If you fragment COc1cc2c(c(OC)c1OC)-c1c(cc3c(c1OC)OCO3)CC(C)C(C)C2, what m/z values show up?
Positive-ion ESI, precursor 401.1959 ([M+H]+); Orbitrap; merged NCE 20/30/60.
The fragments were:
401.1958 89
386.1734 15
371.1853 9
370.1791 9
331.1177 39
301.1073 41
300.0995 100
285.0769 56
273.1125 12
270.0896 12
269.0816 25
257.0817 13
255.0657 14
243.0656 17
242.0942 26
241.0865 14
239.0708 9
227.0708 64
199.0757 22
197.0602 10
